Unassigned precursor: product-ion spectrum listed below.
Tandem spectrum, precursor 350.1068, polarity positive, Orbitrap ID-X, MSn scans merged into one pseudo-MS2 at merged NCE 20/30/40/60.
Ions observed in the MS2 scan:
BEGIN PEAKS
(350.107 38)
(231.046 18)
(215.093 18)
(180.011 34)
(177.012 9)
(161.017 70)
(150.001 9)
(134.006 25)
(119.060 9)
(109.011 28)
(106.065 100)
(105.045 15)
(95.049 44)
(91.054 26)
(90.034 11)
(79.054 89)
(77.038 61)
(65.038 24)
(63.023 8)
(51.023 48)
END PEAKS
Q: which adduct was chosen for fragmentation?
[M+H]+
Identify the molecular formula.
C18H15N5OS
What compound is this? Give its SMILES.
c1(Nn2c(C(C)=O)nnc2-c2nc3ccccc3s2)ccc(C)cc1
